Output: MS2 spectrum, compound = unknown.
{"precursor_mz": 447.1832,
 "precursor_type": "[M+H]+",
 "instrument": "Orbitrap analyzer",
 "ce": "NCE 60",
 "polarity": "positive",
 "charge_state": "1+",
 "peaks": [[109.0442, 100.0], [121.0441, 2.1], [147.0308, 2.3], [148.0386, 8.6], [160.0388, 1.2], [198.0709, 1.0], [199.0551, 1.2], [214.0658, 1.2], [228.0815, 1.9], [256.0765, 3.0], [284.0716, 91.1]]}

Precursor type [M+H]+; M(neutral) = 447.1832 - 1.0073 = 446.1759 Da.
Formula: C25H23FN4O3, +1.1 ppm, RDBE 16 (one of 107 candidates at 5 ppm).
Explaining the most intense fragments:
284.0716 C16H11FNO3+, loss of C9H13N3
256.0765 C15H11FNO2+, loss of C10H13N3O
148.0386 C8H6NO2+, loss of C17H18FN3O
109.0442 C7H6F+, loss of C18H18N4O3; fluorobenzyl
Bond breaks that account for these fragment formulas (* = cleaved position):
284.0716 *C(=O)c1ccc2c(c1)N(Cc1ccc(F)cc1)C(=O)CO2
256.0765 *c1ccc2c(c1)N(Cc1ccc(F)cc1)C(=O)CO2
148.0386 *c1ccc2c(c1)N(*)C(=O)CO2
109.0442 *Cc1ccc(F)cc1
Which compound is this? 4-[(4-FLUOROPHENYL)METHYL]-6-[4-(PYRIDIN-2-YL)PIPERAZINE-1-CARBONYL]-3,4-DIHYDRO-2H-1,4-BENZOXAZIN-3-ONE, C25H23FN4O3, SMILES c1cccnc1N1CCN(C(=O)c2ccc3c(c2)N(Cc2ccc(F)cc2)C(=O)CO3)CC1.
